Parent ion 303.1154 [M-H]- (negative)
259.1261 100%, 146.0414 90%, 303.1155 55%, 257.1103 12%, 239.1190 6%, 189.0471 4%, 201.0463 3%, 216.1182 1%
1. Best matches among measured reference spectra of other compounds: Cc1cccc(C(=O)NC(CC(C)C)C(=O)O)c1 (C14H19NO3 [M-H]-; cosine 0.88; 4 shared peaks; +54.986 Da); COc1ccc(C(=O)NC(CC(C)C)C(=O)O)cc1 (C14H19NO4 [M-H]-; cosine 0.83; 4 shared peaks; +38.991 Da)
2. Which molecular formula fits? C16H17FN2O3
3. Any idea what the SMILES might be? C(CC(C)C)(NC(=O)c1ccc(F)c2ccncc12)C(=O)O
4. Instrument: Bruker timsTOF Pro 2
5. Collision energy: 20 eV
6. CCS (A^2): 174.8
